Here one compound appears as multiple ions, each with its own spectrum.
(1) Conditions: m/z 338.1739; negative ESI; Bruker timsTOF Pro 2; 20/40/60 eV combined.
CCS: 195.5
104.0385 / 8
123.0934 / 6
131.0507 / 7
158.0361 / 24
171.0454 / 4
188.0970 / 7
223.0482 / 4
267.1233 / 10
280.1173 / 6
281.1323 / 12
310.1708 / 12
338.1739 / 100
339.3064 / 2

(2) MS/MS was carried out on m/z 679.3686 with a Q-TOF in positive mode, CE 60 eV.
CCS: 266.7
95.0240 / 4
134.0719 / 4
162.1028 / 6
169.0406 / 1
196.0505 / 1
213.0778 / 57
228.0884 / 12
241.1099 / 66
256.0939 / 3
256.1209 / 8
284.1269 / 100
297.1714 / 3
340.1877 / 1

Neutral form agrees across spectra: 339.1812 from 338.1739 as [M-H]-; 339.1807 from 679.3686 as [2M+H]+.
What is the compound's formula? C17H21N7O. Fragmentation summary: from the [2M+H]+ precursor, 284.1269 C13H14N7O+, 134.0719 C7H8N3+, 95.0240 C4H3N2O+. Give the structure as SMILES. CCn1nnnc1-c1cccc(NC(=O)c2cnn(C(C)(C)C)c2)c1.
